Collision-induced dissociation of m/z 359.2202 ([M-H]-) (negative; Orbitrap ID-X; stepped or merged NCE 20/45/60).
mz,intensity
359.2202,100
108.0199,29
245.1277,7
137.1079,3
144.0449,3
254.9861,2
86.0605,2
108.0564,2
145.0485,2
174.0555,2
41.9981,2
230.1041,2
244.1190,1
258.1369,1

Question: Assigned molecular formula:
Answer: C18H28N6O2
Question: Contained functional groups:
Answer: amide; tertiary amine; morpholine; pyrazole
Question: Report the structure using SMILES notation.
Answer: Cn1cc(C(=O)Nc2cnn(CCN3CCOCC3)c2)c(C(C)(C)C)n1
